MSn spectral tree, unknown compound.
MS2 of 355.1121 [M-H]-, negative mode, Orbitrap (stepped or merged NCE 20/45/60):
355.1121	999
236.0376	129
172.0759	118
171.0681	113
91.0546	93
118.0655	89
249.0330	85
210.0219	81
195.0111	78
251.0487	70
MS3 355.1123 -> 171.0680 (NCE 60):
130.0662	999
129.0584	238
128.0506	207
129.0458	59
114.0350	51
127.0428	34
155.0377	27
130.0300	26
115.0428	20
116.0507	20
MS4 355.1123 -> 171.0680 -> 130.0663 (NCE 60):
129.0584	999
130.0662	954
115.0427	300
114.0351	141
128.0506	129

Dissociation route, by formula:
C19H19N2O3S- -(C8H10NO2S)-> C11H9NO- -(C2HO)-> C9H8N-
1. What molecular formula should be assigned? C19H20N2O3S
2. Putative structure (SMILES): Cc1noc(C)c1-c1ccc(S(=O)(=O)NCCc2ccccc2)cc1
3. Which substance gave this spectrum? 4-(3,5-DIMETHYL-1,2-OXAZOL-4-YL)-N-(2-PHENYLETHYL)BENZENE-1-SULFONAMIDE
